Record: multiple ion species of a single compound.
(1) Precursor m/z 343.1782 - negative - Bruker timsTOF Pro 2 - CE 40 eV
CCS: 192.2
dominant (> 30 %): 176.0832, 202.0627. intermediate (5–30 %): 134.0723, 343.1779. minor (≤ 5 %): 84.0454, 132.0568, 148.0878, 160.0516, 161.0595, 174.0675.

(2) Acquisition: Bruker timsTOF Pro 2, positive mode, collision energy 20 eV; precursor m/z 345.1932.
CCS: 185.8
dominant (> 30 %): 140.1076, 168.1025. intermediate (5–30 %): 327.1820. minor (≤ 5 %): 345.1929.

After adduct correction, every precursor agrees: 344.1855 from 343.1782 as [M-H]-, 344.1859 from 345.1932 as [M+H]+.
Formula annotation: C18H24N4O3. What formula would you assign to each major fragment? from the [M+H]+ precursor, 327.1820 C18H23N4O2+, 168.1025 C9H14NO2+, 140.1076 C8H14NO+. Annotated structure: C1CCC(=O)N1C(C(=O)Nc1[nH]nc(-c2ccc(C)o2)c1C)C(C)C.
